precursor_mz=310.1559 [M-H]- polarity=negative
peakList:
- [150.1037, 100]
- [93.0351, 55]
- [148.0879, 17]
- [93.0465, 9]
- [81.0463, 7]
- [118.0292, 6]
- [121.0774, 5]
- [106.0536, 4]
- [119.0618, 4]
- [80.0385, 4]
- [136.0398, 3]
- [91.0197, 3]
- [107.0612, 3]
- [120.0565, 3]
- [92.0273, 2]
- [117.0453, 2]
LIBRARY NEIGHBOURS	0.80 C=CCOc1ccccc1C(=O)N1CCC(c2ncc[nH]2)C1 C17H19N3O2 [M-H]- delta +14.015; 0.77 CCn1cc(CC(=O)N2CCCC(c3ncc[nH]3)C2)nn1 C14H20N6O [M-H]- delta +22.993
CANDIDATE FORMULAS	C8H19F2N9O2 (+0.6 ppm), C18H21N3O2 (-0.6 ppm), C10H23ClFN7O (-1.6 ppm), C13H22ClN7 (+2.1 ppm), C16H26NO3P (-6.0 ppm); 25 CHNOPSFCl formulas within 10 ppm
FORMULA	C18H21N3O2
FRAGMENTS	150.1037 C8H12N3-, 148.0879 C8H10N3-, 93.0351 C6H5O-
GROUPS	amide; benzene ring; piperidine; imidazole
SMILES	O=C(c1ccccc1OC1CC1)N1CCCC(c2ncc[nH]2)C1
INSTRUMENT	Bruker timsTOF Pro 2
COLLISION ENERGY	60 eV
CCS	175.6
